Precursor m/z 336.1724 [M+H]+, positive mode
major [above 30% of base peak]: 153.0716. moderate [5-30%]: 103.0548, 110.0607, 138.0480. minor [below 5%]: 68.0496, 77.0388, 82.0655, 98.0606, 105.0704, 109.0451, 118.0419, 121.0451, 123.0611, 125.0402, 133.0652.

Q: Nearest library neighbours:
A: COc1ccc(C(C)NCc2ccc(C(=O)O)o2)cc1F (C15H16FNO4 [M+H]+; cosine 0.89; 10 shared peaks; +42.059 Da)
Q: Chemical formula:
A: C17H22FN3O3
Q: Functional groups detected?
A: methoxy, urea, benzene ring, aryl fluoride
Q: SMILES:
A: COc1ccc(C(C)NC(=O)N(C)Cc2c(C)noc2C)cc1F
Q: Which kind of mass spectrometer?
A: Bruker timsTOF Pro 2
Q: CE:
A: 40 eV
Q: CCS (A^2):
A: 177.8
